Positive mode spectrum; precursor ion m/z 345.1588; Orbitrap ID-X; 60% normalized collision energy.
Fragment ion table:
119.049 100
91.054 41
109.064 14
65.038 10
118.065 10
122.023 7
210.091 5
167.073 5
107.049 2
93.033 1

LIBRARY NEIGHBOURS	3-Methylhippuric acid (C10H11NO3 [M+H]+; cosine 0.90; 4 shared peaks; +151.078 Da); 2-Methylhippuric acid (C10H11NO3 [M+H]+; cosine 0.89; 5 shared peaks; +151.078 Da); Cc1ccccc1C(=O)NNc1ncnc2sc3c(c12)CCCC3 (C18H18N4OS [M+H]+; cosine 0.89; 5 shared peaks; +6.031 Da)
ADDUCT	[M+H]+
CANDIDATE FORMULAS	C12H26FN2O6P (+0.8 ppm), C17H20F4N2O (+1.0 ppm), C16H31Cl2FS (+2.2 ppm), C22H20N2O2 (-2.8 ppm), C15H25N2O5P (+4.1 ppm); 31 CHNOPSFCl formulas within 5 ppm
FORMULA	C22H20N2O2
PRECURSOR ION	C22H21N2O2+
FRAGMENTS	122.023 C6H4NO2+, 119.049 C8H7O+, 118.065 C8H8N+, 91.054 C7H7+, 65.038 C5H5+
GROUPS	amide; benzene ring; furan
NAME	5-(2-furyl)-1-(2-methylbenzoyl)-3-(4-methylphenyl)-4,5-dihydro-1H-pyrazole
SMILES	Cc1ccc(C2=NN(C(=O)c3ccccc3C)C(c3ccco3)C2)cc1
